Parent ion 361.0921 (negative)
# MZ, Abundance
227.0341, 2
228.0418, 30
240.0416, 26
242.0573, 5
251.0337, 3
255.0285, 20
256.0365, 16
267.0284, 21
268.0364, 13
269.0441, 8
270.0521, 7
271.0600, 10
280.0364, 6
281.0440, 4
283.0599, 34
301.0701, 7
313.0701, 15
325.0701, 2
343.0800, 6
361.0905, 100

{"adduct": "[M-H]-", "neutral_mass": "362.1002", "candidate_formulas": "C13H19ClN4O6 (+0.2 ppm), C10H21F2N4O4PS (+1.3 ppm), C17H21F3OS2 (+2.2 ppm), C18H18O8 (-2.2 ppm), C14H15ClN8O2 (-3.5 ppm); 61 CHNOPSFCl formulas within 5 ppm", "formula": "C18H18O8", "class": "Benzopyrans / 1-benzopyrans", "smiles": "Oc1cccc2oc3c(C(CO)C(O)CO)c(O)cc(OC)c3c(=O)c12", "name": "Secosterigmatocystin", "reported_from": "Bipolaris sorokiniana, Aspergillus nidulans", "instrument": "Orbitrap ID-X", "collision_energy": "merged NCE 20/45/60"}
